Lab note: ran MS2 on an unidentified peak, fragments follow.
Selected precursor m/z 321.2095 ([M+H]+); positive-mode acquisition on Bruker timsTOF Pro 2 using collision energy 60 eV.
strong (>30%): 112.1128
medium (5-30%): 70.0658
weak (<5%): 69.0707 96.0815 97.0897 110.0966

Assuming [M+H]+, what neutral mass results? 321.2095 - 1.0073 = 320.2022 Da.
Formula: C17H25FN4O, +3.1 ppm, RDBE 7 (one of 16 candidates at 10 ppm).
Fragment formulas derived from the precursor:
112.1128 C7H14N+, loss of C10H12FN3O
70.0658 C4H8N+, loss of C13H18FN3O
Identified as 1-[4-(5-fluoropyridin-2-yl)piperazin-1-yl]-2-(4-methylpiperidin-1-yl)ethan-1-one (C17H25FN4O); SMILES: CC1CCN(CC(=O)N2CCN(c3ccc(F)cn3)CC2)CC1
